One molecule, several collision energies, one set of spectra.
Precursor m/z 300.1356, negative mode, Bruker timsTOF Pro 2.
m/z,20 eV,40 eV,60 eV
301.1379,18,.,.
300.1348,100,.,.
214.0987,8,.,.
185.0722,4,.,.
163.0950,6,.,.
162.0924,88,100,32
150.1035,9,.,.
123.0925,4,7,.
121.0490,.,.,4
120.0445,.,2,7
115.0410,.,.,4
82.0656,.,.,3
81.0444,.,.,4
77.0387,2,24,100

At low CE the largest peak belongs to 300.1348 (C16H18N3O3-); by high CE, 77.0387 (C6H5-) is largest.
adduct: [M-H]-
fragments: 162.0924 C10H12NO-, 77.0387 C6H5-
formula: C16H19N3O3
smiles: CC(C)N(Cc1cnn(C)c1)C(=O)c1cccc(C(=O)O)c1
name: 3-{[(1-methyl-1H-pyrazol-4-yl)methyl](propan-2-yl)carbamoyl}benzoic acid
